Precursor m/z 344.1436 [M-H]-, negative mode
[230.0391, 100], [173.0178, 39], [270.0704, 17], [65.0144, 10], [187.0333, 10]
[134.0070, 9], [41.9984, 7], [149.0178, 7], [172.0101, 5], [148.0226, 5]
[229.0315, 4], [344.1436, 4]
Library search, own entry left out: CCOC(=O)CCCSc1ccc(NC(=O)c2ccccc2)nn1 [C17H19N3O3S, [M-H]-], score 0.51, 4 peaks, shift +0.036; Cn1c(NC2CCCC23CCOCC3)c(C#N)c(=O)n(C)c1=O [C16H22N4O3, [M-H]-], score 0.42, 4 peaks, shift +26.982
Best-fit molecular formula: C18H23N3O2S
Please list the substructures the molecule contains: ketone, benzene ring, thiazole
What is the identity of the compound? (Chimeric precursor selection)
Q: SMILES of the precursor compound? CCCCOCCCN1CC(=O)C(c2nc3ccccc3s2)=C1N
Instrument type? Orbitrap ID-X, MSn scans merged into one pseudo-MS2
Collision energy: NCE 20/40/45/60 merged
